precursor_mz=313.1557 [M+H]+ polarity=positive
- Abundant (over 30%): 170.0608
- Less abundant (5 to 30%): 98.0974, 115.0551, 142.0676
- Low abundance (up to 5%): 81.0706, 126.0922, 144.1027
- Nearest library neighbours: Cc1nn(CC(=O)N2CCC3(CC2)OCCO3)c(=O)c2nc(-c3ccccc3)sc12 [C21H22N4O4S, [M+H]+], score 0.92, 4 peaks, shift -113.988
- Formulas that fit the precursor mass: C18H20N2O3 (+3.3 ppm), C8H18F2N8O3 (+4.6 ppm), C15H21F5O (-9.1 ppm); 37 CHNOPSFCl formulas within 10 ppm
- Formula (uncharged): C18H20N2O3
- Suggested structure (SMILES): c1[nH]cc(-c2ccccc2)c1C(=O)N1CC(C)C(C)(C(=O)O)C1
- Which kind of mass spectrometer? Bruker timsTOF Pro 2
- Which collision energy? 40 eV
- Collision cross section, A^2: 173.9
